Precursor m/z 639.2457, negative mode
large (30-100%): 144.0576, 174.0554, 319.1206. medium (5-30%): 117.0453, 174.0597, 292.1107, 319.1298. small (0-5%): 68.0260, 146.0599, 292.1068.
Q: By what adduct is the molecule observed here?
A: [2M-H]-
Q: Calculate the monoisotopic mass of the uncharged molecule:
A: 320.1273
Q: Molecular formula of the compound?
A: C18H16N4O2
Q: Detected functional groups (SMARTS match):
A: amide; phenol; benzene ring
Q: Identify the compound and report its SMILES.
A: O=C(c1ccc(-n2cnnc2)cc1)N1CCCc2cccc(O)c21
Q: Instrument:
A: Bruker timsTOF Pro 2
Q: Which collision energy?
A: 60 eV
Q: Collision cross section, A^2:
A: 241.9
